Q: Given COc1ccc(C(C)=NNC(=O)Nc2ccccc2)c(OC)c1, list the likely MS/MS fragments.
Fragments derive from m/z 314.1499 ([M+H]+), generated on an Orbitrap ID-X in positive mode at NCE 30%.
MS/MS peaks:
-----
57.044/9
151.075/8
163.075/7
178.086/81
195.112/55
221.092/97
244.108/100
314.149/8
-----
